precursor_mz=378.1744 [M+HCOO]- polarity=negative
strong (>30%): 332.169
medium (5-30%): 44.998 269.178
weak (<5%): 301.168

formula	C19H27NO2S
precursor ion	C20H28NO4S-
fragments	332.169 C19H26NO2S-; 269.178 C18H23NO-
smiles	C[S+]([O-])Cc1cccc(NC(=O)C2CCC3CCCCC3C2)c1
name	N-[3-(methanesulfinylmethyl)phenyl]-decahydronaphthalene-2-carboxamide
instrument	Orbitrap ID-X
collision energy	NCE 20
